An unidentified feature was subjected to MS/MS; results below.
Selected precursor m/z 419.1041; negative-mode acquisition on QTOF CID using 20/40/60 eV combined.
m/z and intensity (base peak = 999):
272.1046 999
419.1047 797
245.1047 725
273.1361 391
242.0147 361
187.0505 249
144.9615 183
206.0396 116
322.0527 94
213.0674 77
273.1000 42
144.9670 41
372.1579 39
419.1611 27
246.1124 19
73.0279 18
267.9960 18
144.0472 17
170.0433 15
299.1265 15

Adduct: [M-H]-
Precursor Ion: C20H21Cl2N4O2-
Formula: C20H22Cl2N4O2
Name: 1-(3,5-dichlorobenzoyl)-N-({5H,6H,7H,8H-imidazo[1,2-a]pyridin-3-yl}methyl)pyrrolidine-2-carboxamide
Smiles: O=C(NCc1cnc2n1CCCC2)C1CCCN1C(=O)c1cc(Cl)cc(Cl)c1
